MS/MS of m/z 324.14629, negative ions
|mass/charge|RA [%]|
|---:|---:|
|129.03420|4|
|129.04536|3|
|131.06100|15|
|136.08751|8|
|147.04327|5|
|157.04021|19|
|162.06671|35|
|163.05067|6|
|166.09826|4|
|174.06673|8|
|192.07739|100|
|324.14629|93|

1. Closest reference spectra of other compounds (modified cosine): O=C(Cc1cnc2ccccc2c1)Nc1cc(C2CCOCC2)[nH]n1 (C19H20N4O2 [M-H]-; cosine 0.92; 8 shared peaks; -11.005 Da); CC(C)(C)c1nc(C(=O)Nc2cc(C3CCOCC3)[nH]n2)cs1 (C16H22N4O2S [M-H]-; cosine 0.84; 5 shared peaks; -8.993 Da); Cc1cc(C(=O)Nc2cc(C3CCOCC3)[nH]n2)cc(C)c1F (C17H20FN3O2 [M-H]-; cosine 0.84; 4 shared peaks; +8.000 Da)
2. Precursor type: [M-H]-
3. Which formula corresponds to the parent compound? C17H19N5O2
4. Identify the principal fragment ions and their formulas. 192.07739 C9H10N3O2-, 174.06673 C9H8N3O-, 163.05067 C8H7N2O2-, 162.06671 C8H8N3O-, 157.04021 C9H5N2O-, 147.04327 C7H5N3O-, 136.08751 C7H10N3-, 131.06100 C8H7N2-
5. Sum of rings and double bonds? 11
6. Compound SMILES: O=C(Cc1ccc2cn[nH]c2c1)Nc1cc(C2CCOCC2)[nH]n1
7. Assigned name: 2-(1H-indazol-6-yl)-N-[5-(oxan-4-yl)-1H-pyrazol-3-yl]acetamide
8. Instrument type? Orbitrap ID-X
9. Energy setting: stepped or merged NCE 20/30/60
